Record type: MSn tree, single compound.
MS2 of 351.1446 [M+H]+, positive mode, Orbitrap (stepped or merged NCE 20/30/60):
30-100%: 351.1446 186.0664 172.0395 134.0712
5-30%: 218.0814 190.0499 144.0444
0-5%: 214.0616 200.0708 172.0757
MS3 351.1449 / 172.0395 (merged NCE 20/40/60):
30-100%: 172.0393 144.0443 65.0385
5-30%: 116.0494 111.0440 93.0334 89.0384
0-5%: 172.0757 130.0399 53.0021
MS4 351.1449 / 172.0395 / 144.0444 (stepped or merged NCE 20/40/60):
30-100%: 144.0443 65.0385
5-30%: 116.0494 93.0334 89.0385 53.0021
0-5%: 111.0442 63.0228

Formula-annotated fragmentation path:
C19H19N4O3+, minus C9H13N3O gives C10H6NO2+, minus CO gives C9H6NO+
Empirical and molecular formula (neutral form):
C19H18N4O3
Annotated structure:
CCOc1ccccc1NC(=O)C1CC(=O)n2c(nc3ccccc32)N1
